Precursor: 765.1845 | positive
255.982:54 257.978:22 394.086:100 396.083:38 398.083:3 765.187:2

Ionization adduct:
[2M+Na]+
Write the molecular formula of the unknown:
C17H22ClNO4S
What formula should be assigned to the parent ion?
C34H44Cl2N2NaO8S2+
Instrument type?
Bruker timsTOF Pro 2
CE:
20/40/60 eV combined
CCS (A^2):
272.8
